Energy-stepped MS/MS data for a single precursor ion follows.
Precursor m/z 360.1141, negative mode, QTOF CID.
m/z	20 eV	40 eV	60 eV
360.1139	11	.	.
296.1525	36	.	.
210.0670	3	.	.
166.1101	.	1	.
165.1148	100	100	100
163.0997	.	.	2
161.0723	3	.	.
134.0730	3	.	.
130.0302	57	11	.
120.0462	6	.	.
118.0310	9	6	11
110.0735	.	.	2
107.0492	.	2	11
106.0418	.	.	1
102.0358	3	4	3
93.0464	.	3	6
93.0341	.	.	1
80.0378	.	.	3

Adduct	[M-H]-
Fragments	165.1148 C8H13N4-; 130.0302 C8H4NO-; 118.0310 C7H4NO-
Formula	C16H19N5O3S
Smiles	CN1CCN(S(=O)(=O)Cc2noc3ccccc23)CC1c1ncc[nH]1
